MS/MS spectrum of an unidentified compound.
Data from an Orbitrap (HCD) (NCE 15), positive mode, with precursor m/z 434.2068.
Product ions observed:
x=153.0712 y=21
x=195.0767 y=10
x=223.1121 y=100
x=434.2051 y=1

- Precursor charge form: [M+H]+
- Write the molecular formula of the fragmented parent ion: C25H28N3O4+
- Mass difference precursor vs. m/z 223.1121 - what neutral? C9H13N3O3
- Write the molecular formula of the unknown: C25H27N3O4
- Structure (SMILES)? CC1Cc2cc(-c3ccc(CNC(=O)C4CCC5(CC4)NC(=O)NC5=O)cc3)ccc2O1
